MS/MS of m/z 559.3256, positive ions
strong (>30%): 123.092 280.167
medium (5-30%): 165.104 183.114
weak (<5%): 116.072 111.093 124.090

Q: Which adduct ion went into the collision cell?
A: [2M+H]+
Q: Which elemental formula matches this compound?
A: C14H21N3O3
Q: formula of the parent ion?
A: C28H43N6O6+
Q: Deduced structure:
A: c1(C)c(CCC(=O)N(CC(=O)O)C2CC2)c(C)nn1C
Q: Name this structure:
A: 2-[N-cyclopropyl-3-(1,3,5-trimethyl-1H-pyrazol-4-yl)propanamido]acetic acid
Q: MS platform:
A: Bruker timsTOF Pro 2
Q: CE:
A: 60 eV
Q: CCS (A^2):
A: 221.2
